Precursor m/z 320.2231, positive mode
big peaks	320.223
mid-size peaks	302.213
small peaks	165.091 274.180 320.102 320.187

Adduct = [M+H]+
Formula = C19H29NO3
Precursor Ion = C19H30NO3+
Fragments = 302.213 C19H28NO2+
Neutral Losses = H2O (water) to 302.213
Class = Organoheterocyclic compounds > Tetrahydroisoquinolines
Smiles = COc1cc2c(cc1OC)C1CC(O)C(CC(C)C)CN1CC2
Instrument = Orbitrap ID-X
Collision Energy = 20% (normalized)
